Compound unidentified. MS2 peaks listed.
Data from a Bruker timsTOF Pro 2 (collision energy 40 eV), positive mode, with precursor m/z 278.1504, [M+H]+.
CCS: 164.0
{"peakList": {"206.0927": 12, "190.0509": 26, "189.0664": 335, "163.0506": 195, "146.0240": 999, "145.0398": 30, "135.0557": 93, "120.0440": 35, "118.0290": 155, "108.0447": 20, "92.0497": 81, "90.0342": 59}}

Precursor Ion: C14H20N3O3+
Fragments: 189.0664 C10H9N2O2+; 163.0506 C8H7N2O2+; 146.0240 C8H4NO2+; 135.0557 C7H7N2O+; 120.0440 C7H6NO+; 118.0290 C7H4NO+; 92.0497 C6H6N+; 90.0342 C6H4N+
Formula: C14H19N3O3
Smiles: CC1(C)COCCN1C(=O)c1cccc(NC(N)=O)c1
